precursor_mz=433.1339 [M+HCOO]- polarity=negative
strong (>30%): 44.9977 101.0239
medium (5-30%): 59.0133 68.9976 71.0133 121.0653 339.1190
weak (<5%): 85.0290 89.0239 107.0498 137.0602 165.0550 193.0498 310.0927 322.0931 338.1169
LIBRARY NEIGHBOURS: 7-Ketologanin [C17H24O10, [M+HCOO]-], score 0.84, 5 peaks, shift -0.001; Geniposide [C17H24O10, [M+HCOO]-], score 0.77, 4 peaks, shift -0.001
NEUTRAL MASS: 388.1369
FORMULA: C17H24O10
FRAGMENTS: 121.0653 C8H9O-; 101.0239 C4H5O3-; 68.9976 C3HO2-; 59.0133 C2H3O2-; 44.9977 CHO2-
DIAGNOSTIC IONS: 59.0133 = acetate or sugar cross-ring ion
NP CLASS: Terpenoids; Monoterpenoids; Iridoids monoterpenoids
NAME: Verbenalin
SMILES: COC(=O)C1=COC(OC2OC(CO)C(O)C(O)C2O)C2C(C)CC(=O)C12
INSTRUMENT: Orbitrap ID-X
COLLISION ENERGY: NCE 60
